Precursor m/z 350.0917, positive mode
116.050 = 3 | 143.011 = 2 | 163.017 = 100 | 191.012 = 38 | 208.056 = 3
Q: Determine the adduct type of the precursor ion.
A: [M+H]+
Q: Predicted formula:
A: C17H11F4N3O
Q: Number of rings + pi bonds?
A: 12
Q: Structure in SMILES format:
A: c1(C(F)(F)F)cc(F)ccc1C(=O)Nc1ccnn1-c1ccccc1
Q: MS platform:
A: Bruker timsTOF Pro 2
Q: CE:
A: 60 eV
Q: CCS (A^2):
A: 171.0
